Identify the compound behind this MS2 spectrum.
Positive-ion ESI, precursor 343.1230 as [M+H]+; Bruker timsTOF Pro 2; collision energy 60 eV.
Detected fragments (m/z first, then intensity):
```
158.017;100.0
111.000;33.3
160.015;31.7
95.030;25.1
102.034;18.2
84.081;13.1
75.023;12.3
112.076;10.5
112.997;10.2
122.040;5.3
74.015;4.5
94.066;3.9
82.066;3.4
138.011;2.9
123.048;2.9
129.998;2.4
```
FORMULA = C16H20ClFN2O3
SMILES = C(=O)(CNc1c(F)cccc1Cl)N1CCC(C(=O)OCC)CC1
